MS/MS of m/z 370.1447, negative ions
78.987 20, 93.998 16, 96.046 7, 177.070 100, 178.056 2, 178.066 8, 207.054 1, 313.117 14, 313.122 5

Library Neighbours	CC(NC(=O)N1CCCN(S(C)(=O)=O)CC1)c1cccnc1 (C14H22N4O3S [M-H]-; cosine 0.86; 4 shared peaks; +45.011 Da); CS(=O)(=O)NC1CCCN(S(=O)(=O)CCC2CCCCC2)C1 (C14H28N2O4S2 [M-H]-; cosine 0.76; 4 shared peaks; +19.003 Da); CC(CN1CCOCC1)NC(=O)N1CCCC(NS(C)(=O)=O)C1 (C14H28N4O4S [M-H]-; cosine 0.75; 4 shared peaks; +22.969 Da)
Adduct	[M+HCOO]-
Candidate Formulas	C23H19NO (-0.5 ppm), C15H23N3O3S (+1.5 ppm), C7H19F4N7O3 (-6.3 ppm); 37 CHNOPSFCl formulas within 10 ppm
Formula	C15H23N3O3S
Precursor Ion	C16H24N3O5S-
Fragments	177.070 C6H13N2O2S-, 93.998 CH4NO2S-, 78.987 CH3O2S-
Smiles	Cc1ccccc1CNC(=O)NC1CCN(S(C)(=O)=O)CC1
Name	1-(1-methanesulfonylpiperidin-4-yl)-3-[(2-methylphenyl)methyl]urea
Instrument	Bruker timsTOF Pro 2
Collision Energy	40 eV
Ccs	188.6
